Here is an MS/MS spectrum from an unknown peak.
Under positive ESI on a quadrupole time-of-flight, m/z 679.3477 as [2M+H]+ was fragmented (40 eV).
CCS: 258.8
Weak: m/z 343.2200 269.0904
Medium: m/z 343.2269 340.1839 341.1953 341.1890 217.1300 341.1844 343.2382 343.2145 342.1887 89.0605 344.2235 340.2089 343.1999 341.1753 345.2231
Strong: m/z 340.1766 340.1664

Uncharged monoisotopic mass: 339.1695. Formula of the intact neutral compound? C18H21N5O2. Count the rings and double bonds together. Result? 11. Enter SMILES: O=C1CC(c2ccccc2)N(C(=O)C2CCc3nncn3C2)CCN1.
